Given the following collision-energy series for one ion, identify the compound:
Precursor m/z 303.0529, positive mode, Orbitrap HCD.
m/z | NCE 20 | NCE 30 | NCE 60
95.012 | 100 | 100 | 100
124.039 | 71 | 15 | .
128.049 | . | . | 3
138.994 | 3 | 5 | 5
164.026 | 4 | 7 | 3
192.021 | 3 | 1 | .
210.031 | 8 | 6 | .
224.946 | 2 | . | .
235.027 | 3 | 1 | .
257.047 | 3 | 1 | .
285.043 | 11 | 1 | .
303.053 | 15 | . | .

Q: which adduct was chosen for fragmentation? [M+H]+. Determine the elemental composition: C15H11ClN2O3. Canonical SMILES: O=C(NCc1cc(-c2ccc(Cl)cc2)on1)c1ccco1.
